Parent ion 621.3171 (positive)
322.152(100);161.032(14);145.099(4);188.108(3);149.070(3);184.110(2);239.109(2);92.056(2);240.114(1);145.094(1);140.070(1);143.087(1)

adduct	[2M+Na]+
neutral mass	299.1634
formula	C17H21N3O2
rdbe	9
smiles	Cc1cc(CNC(=O)N2CCC(Cc3ccccc3)C2)no1
instrument	Bruker timsTOF Pro 2
collision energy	60 eV
ccs	249.7
